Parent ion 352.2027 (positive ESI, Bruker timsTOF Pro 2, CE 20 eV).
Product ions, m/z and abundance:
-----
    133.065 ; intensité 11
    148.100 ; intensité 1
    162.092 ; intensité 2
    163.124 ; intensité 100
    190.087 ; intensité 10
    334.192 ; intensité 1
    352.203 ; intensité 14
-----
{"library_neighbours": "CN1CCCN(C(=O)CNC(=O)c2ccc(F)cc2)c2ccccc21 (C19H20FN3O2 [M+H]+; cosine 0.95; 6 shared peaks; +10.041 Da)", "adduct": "[M+H]+", "candidate_formulas": "C21H25N3O2 (+2.1 ppm), C20H30ClNO2 (-3.1 ppm), C11H23F2N9O2 (+3.3 ppm), C13H30ClN7S (-5.0 ppm), C14H22FN9O (+6.5 ppm); 32 CHNOPSFCl formulas within 10 ppm", "formula": "C21H25N3O2", "smiles": "Cc1cc(C)cc(C(=O)NCC(=O)N2CCCN(C)c3ccccc32)c1"}
